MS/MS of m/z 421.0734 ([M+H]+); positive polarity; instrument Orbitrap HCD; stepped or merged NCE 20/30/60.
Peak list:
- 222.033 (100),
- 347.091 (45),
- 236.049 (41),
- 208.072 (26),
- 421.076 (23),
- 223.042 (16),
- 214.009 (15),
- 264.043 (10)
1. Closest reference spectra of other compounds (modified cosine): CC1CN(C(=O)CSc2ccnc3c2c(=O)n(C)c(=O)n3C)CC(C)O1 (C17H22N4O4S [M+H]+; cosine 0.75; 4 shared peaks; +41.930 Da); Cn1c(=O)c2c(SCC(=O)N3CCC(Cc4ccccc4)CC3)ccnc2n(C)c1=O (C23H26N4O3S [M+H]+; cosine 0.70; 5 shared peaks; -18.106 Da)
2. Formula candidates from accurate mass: C18H17ClN4O4S (+0.5 ppm), C11H14ClF5N8S (-2.3 ppm), C15H15ClF2N4O6 (+3.1 ppm); 154 CHNOPSFCl formulas within 5 ppm
3. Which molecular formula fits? C18H17ClN4O4S
4. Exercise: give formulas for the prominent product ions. 264.043 C11H10N3O3S+; 222.033 C9H8N3O2S+; 214.009 C9H9ClNOS+
5. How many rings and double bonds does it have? 12
6. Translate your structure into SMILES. C(Sc1ccnc2c1c(=O)n(C)c(=O)n2C)C(=O)Nc1cc(Cl)ccc1OC
